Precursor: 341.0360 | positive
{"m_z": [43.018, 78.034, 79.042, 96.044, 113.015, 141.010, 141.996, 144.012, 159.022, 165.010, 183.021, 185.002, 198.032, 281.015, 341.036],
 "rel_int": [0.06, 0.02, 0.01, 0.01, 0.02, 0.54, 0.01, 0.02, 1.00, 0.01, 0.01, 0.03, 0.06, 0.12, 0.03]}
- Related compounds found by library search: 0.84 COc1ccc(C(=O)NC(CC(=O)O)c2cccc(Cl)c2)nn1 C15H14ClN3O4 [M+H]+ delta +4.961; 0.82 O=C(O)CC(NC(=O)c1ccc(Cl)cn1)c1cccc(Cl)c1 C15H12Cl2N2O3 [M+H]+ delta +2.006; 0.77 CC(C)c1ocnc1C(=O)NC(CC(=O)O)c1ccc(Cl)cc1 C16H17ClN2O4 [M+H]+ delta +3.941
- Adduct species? [M+H]+
- Identify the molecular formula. C14H13ClN2O4S
- Parent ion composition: C14H14ClN2O4S+
- Canonical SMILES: O=C(O)CC(NS(=O)(=O)c1cccnc1)c1cccc(Cl)c1
- Which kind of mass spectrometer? Orbitrap ID-X
- CE: NCE 30%
